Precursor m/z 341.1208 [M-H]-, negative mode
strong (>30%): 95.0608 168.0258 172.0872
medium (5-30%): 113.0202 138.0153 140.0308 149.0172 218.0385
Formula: C18H16F2N4O
Name: N-[(3,5-DIFLUOROPHENYL)METHYL]-6-(3,5-DIMETHYL-1H-PYRAZOL-1-YL)PYRIDINE-3-CARBOXAMIDE
Smiles: C(=O)(NCc1cc(F)cc(F)c1)c1ccc(-n2nc(C)cc2C)nc1
Instrument: Orbitrap ID-X
Collision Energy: 45% (normalized)
